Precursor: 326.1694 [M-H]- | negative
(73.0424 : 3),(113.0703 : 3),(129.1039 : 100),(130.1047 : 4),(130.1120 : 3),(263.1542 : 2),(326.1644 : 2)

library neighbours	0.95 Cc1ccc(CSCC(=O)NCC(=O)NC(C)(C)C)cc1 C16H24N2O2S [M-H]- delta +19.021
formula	C16H23F2N3O2
smiles	CCC(NC(=O)NCC(=O)NC(C)(C)C)c1cc(F)ccc1F
instrument	Bruker timsTOF Pro 2
collision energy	20/40/60 eV combined
ccs	177.8
